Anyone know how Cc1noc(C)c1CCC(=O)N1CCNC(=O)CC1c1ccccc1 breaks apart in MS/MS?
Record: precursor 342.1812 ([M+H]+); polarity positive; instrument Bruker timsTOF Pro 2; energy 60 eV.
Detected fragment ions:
103.0553 [100] 131.0500 [24] 77.0397 [21] 110.0610 [8] 87.0562 [3] 102.0473 [3] 86.0610 [3]
